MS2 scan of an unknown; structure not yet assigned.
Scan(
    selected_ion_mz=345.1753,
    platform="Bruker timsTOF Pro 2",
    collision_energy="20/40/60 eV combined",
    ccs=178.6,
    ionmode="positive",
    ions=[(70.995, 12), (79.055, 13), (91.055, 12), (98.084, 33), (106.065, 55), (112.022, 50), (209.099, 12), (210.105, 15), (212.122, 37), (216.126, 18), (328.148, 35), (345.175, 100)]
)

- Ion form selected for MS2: [M+H]+
- Which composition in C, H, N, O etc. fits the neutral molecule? C18H24N4OS
- Structure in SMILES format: Cc1nc(CN2CCCN(C(=O)C(N)c3ccccc3)CC2)cs1
